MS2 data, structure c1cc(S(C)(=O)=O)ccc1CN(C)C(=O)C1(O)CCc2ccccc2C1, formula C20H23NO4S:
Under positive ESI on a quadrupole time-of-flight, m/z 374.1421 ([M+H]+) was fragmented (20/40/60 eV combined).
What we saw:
> 30 % | 107.0499, 169.0324
5–30 % | 356.1325, 374.1434, 226.0549
≤ 5 % | 77.0401, 131.0859, 200.0736, 129.0706
CCS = 194.1
